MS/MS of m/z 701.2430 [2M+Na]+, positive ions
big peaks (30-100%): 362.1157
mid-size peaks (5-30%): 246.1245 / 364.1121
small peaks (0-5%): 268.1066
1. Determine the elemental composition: C15H21N3O4S
2. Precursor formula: C30H42N6NaO8S2+
3. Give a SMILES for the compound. CCn1c(=O)[nH]c2ccc(C(=O)N(C)CCS(=O)(=O)CC)cc21
4. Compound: N-[2-(ethanesulfonyl)ethyl]-3-ethyl-N-methyl-2-oxo-2,3-dihydro-1H-1,3-benzodiazole-5-carboxamide
5. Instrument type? Bruker timsTOF Pro 2
6. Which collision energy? stepped 20/40/60 eV
7. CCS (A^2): 250.5
